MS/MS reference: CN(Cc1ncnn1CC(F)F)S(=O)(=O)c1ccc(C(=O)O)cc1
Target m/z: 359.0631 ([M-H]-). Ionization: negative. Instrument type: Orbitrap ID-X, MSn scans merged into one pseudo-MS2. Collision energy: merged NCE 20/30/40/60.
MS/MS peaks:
63.9624:999[O2S-] 64.9702:122[HO2S-] 93.0346:193[C6H5O-] 93.9968:56[CH4NO2S-] 106.0663:147 141.0015:870[C6H5O2S-] 170.0281:485[C7H8NO2S-] 359.0635:101[C13H13F2N4O4S-]
